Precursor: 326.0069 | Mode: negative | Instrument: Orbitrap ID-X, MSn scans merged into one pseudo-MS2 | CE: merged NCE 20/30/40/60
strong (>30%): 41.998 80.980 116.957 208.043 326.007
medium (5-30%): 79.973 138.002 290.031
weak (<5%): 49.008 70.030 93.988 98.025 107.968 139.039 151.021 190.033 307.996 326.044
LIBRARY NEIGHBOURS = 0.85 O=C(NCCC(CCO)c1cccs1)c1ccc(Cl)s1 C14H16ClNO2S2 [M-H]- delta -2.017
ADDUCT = [M-H]-
NEUTRAL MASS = 327.0154
FORMULA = C14H14ClNO2S2
PRECURSOR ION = C14H13ClNO2S2-
DIAGNOSTIC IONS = 41.998 = cyanate
SMILES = O=C(NCC1(O)CCCc2sccc21)c1ccc(Cl)s1
